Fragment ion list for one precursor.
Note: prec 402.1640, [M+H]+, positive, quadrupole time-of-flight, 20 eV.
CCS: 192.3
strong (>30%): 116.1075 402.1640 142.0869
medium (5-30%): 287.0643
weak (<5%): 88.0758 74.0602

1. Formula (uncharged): C18H22F3N3O4
2. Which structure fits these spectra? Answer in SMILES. CCN(C(=O)NC1CCN(c2cccc(OC(F)(F)F)c2)C1=O)C1CCOC1
